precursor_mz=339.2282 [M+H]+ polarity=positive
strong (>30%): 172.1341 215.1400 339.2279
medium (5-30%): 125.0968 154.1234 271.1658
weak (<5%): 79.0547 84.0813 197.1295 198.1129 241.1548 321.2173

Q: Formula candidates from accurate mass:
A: C18H36ClFS (-0.3 ppm), C18H30N2O4 (+1.1 ppm), C13H31ClN6O2 (+3.6 ppm), C18H30F4O (-7.0 ppm), C16H29F3N2O2 (+8.3 ppm); 24 CHNOPSFCl formulas within 10 ppm
Q: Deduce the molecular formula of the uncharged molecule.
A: C18H30N2O4
Q: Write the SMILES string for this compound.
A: CC1(C)CN(C(=O)NC2CCOC3(CCC3)C2)CC2(CCOC2)O1
Q: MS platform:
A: Bruker timsTOF Pro 2
Q: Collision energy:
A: 20 eV
Q: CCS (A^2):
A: 180.7
